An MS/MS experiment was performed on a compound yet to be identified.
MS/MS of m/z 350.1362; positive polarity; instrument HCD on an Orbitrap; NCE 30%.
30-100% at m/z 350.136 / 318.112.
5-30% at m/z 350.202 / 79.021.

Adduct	[M+Na]+
Formula	C19H21NO4
Groups	amide, methoxy, benzene ring
Smiles	COc1cccc(C(=O)NCC2Cc3ccccc3CO2)c1OC
